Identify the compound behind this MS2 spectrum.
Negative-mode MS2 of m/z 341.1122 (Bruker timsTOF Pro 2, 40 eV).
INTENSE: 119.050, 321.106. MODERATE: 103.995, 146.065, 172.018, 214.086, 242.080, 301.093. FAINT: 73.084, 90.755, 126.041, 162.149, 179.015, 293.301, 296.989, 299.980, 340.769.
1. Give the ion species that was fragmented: [M-H]-
2. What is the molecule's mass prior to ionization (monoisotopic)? 342.1191
3. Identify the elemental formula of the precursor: C16H16F3N2O3-
4. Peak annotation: 321.106 C16H15F2N2O3-; 214.086 C13H12NO2-; 119.050 C8H7O-; 103.995 C3F2NO-
5. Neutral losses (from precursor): FH (hydrogen fluoride) to 321.106
6. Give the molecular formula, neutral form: C16H17F3N2O3
7. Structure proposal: O=C1CC(C(=O)N2CCc3ccc(O)cc3C2)CN1CC(F)(F)F
